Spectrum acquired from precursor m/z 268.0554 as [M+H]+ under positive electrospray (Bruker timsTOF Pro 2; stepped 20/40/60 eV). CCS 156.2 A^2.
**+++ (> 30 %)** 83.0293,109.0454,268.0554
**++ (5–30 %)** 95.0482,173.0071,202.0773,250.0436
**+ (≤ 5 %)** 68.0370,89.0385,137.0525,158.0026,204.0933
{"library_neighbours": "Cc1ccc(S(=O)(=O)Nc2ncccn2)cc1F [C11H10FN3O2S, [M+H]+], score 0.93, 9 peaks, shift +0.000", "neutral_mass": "267.0478", "formula": "C11H10FN3O2S", "diagnostic_ions": "109.0454 = fluorobenzyl", "rdbe": "8", "groups": "sulfonamide, benzene ring, pyrimidine, aryl fluoride", "smiles": "Cc1cc(F)cc(S(=O)(=O)Nc2ncccn2)c1"}
